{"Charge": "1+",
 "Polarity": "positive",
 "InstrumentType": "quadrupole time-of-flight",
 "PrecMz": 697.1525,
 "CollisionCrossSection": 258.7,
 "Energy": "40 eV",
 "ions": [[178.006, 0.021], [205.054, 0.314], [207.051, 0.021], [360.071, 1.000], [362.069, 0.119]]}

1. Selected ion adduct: [2M+Na]+
2. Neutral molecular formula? C16H19NO3S2
3. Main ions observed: 360.071 C16H19NNaO3S2+
4. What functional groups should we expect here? amide; methoxy; benzene ring; thiophene
5. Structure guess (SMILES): CCc1ccc(CNC(=O)CS(=O)c2ccccc2OC)s1
